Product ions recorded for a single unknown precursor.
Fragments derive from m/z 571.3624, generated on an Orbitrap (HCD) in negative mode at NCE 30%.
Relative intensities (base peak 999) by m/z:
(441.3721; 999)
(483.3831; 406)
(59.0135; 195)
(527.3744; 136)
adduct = [M-H]-
formula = C34H52O7
np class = Terpenoids / Triterpenoids / Lanostane, Tirucallane and Euphane triterpenoids
smiles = C12(C)C(O)CC3=C(CCC4C3(C)CCC(OC(=O)CC(=O)O)C4(C)C)C1(C)CCC2C(C)CCC(=C)C(C)C(=O)O
